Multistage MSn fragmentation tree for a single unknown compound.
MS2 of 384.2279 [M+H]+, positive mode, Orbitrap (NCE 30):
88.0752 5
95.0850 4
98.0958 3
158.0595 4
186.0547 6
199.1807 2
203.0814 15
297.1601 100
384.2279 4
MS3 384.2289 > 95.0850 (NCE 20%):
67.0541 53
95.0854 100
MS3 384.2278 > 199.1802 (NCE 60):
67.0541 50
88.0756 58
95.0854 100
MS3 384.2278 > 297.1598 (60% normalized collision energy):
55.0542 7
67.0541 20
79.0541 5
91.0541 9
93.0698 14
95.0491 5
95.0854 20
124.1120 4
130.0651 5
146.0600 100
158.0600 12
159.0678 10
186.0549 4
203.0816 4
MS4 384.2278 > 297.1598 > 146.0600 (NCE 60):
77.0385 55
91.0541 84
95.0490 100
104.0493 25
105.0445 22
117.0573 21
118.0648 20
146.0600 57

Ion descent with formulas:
C22H30N3O3+ -(C15H19N3O3)-> C7H11+
C22H30N3O3+ -(C11H7NO2)-> C11H23N2O+
C22H30N3O3+ -(C4H9NO)-> C18H21N2O2+ -(C9H13NO)-> C9H8NO+
FORMULA	C22H29N3O3
SMILES	C1CCCCC1(CNC(=O)Cn1ccc(=O)c2ccccc21)N1CCOCC1
